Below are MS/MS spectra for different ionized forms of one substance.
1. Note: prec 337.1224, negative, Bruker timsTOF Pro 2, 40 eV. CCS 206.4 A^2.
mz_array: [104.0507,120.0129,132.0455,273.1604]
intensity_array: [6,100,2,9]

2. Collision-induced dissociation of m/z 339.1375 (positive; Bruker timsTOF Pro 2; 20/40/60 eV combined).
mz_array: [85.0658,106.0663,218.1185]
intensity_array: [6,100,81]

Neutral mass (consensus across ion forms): 338.1297 from 337.1224 as [M-H]-, 338.1302 from 339.1375 as [M+H]+
1. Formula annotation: C16H22N2O4S
2. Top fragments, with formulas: from the [M-H]- precursor, 120.0129 C3H6NO2S-, 104.0507 C7H6N-
3. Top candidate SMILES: C=CCNS(=O)(=O)Cc1ccc(NC(=O)C2CCOCC2)cc1
